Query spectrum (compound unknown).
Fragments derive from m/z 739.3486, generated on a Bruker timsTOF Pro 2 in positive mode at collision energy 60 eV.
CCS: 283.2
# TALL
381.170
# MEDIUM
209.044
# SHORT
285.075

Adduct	[2M+Na]+
Formula	C22H22N4O
Smiles	O=C(c1nnc2ccccc2n1)N1CC2(CCCCC2)C1c1ccccc1
